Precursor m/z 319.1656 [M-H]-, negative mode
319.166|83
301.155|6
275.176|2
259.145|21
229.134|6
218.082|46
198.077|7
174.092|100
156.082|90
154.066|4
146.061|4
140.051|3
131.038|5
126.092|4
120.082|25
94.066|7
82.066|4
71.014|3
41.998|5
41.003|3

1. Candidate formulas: C12H25ClN6O2 (+0.4 ppm), C11H25N6O3P (+0.9 ppm), C17H24N2O4 (-2.3 ppm), C17H27ClF2O (+3.2 ppm), C17H30ClFS (-3.8 ppm); 12 CHNOPSFCl formulas within 5 ppm
2. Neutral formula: C17H24N2O4
3. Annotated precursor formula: C17H23N2O4-
4. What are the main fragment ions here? 301.155 C17H21N2O3-; 259.145 C15H19N2O2-; 218.082 C12H12NO3-; 198.077 C9H12NO4-; 174.092 C11H12NO-; 156.082 C11H10N-; 120.082 C8H10N-; 94.066 C6H8N-
5. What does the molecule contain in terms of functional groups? carboxylic acid, amide, secondary amine, benzene ring
6. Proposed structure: c1(NC(=O)CC(NCC2CCCO2)C(=O)O)ccccc1CC
7. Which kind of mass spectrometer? Orbitrap ID-X, MSn scans merged into one pseudo-MS2
8. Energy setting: merged NCE 20/30/40/60
